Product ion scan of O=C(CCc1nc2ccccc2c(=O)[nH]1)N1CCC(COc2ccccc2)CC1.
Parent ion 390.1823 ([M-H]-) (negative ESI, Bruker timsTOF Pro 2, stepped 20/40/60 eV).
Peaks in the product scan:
93.035 [4%] = C6H5O-
171.056 [100%] = C10H7N2O-
199.051 [62%] = C11H7N2O2-
390.182 [79%] = C23H24N3O3-
Collision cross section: 195.3
